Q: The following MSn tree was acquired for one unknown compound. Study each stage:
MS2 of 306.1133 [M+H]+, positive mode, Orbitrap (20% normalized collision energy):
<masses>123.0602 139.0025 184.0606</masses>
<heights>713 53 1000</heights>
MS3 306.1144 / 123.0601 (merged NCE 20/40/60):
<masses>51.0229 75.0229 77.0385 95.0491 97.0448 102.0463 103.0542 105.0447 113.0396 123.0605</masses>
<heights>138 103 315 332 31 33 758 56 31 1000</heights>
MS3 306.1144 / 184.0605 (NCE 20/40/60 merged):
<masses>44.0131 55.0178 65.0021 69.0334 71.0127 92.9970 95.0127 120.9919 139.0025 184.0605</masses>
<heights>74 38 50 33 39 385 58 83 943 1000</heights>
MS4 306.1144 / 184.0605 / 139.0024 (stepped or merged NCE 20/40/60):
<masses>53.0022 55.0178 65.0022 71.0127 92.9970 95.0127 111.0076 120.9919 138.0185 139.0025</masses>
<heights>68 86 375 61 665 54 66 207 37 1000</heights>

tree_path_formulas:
C16H17FNO4+, minus C8H9NO4 gives C8H8F+
C16H17FNO4+, minus C8H7F gives C8H10NO4+, minus C2H7N gives C6H3O4+
Based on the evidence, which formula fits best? C16H16FNO4. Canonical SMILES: CCN(C(=O)c1cc(C(=O)O)co1)C(C)c1ccc(F)cc1.
